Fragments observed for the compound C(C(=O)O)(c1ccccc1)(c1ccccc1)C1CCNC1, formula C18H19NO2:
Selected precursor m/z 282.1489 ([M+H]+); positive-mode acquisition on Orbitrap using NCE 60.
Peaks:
[68.0494,63] [C4H6N+];[69.0572,59] [C4H7N+];[91.0542,470] [C7H7+];[128.0621,65] [C10H8+];[129.0699,506] [C10H9+];[152.0621,124];[165.0701,142] [C13H9+];[166.0779,57] [C13H10+];[167.0856,1000] [C13H11+]
